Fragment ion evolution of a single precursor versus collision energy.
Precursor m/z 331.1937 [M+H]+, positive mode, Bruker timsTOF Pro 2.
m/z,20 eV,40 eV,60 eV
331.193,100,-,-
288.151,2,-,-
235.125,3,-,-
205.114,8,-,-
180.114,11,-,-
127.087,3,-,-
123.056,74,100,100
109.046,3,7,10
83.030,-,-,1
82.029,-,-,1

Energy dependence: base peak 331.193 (C18H24FN4O+) at low CE -> 123.056 (C6H7N2O+) at high CE.
fragments: 180.114 C9H14N3O+, 123.056 C6H7N2O+
formula: C18H23FN4O
smiles: Cc1c(C(=O)N2CCCN(Cc3ccc(F)cc3)CC2)cnn1C
